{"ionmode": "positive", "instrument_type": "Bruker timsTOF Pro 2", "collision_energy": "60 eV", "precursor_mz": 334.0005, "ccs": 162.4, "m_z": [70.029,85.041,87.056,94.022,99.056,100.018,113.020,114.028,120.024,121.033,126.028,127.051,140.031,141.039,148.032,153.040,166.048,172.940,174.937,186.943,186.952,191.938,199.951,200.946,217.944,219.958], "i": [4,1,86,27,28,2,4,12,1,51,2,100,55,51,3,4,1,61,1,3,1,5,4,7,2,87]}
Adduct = [M+H]+
Formula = C11H10BrF2N3O2
Fragments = 219.958 C7H5BrF2N+, 127.051 C5H7N2O2+, 87.056 C3H7N2O+
Smiles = O=C(CNc1cc(Br)c(F)cc1F)N1CCNC1=O
Name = 1-{2-[(5-bromo-2,4-difluorophenyl)amino]acetyl}imidazolidin-2-one
